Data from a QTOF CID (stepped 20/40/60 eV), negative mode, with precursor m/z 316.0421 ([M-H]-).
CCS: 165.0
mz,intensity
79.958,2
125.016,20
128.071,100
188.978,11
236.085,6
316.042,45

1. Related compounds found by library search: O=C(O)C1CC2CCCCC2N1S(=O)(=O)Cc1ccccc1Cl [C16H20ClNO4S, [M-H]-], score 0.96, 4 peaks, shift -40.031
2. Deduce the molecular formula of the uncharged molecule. C13H16ClNO4S
3. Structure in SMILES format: CC1CCC(C(=O)O)N1S(=O)(=O)Cc1ccccc1Cl
